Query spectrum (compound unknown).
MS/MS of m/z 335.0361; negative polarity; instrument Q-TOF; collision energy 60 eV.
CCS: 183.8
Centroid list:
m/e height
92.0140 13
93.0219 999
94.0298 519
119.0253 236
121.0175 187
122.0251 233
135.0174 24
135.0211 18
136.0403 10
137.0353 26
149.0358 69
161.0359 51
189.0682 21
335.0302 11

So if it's [M-H]-, the molecule itself is 335.0361 + 1.0073 = 336.0434 Da.
122 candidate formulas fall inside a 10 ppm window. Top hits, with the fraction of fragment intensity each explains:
C10H11F2N4O5P -0.4 ppm, 100%
C16H14Cl2N2O2 +0.4 ppm, 99%
C11H11ClF2N4O4 -0.9 ppm, 100%
C9H14Cl2N8S -1.6 ppm, 100%
C10H12N2O11 -2.2 ppm, 100%
Coverage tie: C16H14Cl2N2O2 and C10H12N2O11. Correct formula C16H14Cl2N2O2, mass error +0.4 ppm, RDBE 10.
Interpretation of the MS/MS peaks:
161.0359 C8H5N2O2-, loss of C8H8Cl2
149.0358 C7H5N2O2-, loss of C9H8Cl2
122.0251 C6H4NO2-, loss of C10H9Cl2N
119.0253 C6H3N2O-, loss of C10H10Cl2O
94.0298 C5H4NO-, loss of C11H9Cl2NO
These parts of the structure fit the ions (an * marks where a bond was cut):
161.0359 *CCN(*)C(=O)c1ccc(O)nc1
149.0358 *CN(*)C(=O)c1ccc(O)nc1
122.0251 *C(=O)c1ccc(O)nc1
94.0298 *c1ccc(O)nc1
ID: O=C(c1ccc(O)nc1)N1CCCC1c1ccc(Cl)c(Cl)c1  FORMULA: C16H14Cl2N2O2
